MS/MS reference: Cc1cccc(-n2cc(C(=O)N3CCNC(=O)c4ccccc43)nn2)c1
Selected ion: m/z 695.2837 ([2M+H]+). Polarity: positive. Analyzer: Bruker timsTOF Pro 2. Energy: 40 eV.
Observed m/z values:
Minor (below 5%):
175.0878
Intermediate (5-30%):
203.0820 277.1333 303.1133
Dominant (above 30% of base peak):
320.1391 348.1460 [C19H18N5O2+]
CCS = 253.3
